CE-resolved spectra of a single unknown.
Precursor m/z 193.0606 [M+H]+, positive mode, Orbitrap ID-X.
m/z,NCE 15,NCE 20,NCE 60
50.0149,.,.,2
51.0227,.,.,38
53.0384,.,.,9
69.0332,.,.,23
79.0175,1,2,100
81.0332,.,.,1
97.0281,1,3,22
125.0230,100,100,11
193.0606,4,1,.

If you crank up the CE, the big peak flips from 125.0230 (C6H5O3+) to 79.0175 (C5H3O+).
- What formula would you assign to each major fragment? 125.0230 C6H5O3+; 97.0281 C5H5O2+; 79.0175 C5H3O+; 69.0332 C4H5O+; 51.0227 C4H3+
- Which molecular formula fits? C9H8N2O3
- Tentative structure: O=C(O)c1ccc(Cn2cccn2)o1
